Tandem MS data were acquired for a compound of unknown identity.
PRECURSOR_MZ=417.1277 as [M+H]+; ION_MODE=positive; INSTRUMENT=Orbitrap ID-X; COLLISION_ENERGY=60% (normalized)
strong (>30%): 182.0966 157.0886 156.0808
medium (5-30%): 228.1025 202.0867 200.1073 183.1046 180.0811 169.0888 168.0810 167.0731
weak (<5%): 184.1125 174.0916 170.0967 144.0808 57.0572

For [M+H]+ the neutral molecule weighs 417.1277 - 1.0073 = 416.1204.
Elemental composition C21H21FN2O4S (-0.4 ppm, RDBE 12), picked from 115 formulas within 5 ppm.
Diagnostic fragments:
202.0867 C12H12NO2+, loss of C9H10FNO2S
200.1073 C13H14NO+, loss of C8H8FNO3S
182.0966 C13H12N+, loss of C8H10FNO4S
180.0811 C13H10N+, loss of C8H12FNO4S
168.0810 C12H10N+, loss of C9H12FNO4S
157.0886 C11H11N+, loss of C10H11FNO4S
156.0808 C11H10N+, loss of C10H12FNO4S
Our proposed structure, CN(C1CCc2c(CC(=O)O)c3ccccc3n2C1)S(=O)(=O)c1ccc(F)cc1, matches the formula C21H21FN2O4S.
